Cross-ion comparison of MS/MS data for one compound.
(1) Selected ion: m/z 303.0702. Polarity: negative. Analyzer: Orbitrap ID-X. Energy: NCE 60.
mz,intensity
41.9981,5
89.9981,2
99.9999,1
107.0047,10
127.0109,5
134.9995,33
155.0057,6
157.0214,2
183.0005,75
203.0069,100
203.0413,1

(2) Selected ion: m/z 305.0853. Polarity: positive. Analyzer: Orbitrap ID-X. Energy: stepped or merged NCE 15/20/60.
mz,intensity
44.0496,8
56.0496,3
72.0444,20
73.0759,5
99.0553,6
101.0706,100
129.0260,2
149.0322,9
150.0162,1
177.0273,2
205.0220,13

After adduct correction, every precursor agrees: 304.0775 from 303.0702 as [M-H]-; 304.0780 from 305.0853 as [M+H]+.
Q: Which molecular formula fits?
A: C11H11F3N4O3
Q: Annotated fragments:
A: from the [M-H]- precursor, 203.0069 C7H2F3N2O2-, 183.0005 C7HF2N2O2-, 155.0057 C6HF2N2O-, 127.0109 C5HF2N2-, 41.9981 CNO-
Q: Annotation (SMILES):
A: [nH]1cc(C(F)(F)F)cc(NC(=O)N2CCNC(=O)C2)c1=O
